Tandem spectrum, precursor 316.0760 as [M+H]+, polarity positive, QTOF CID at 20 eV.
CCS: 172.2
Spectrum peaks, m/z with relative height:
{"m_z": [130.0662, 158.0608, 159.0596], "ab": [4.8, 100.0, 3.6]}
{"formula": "C15H13N3O3S", "groups": "carboxylic acid; amide; benzene ring; indole; thiazole", "smiles": "Cn1ccc2c(C(=O)NCc3nc(C(=O)O)cs3)cccc21"}
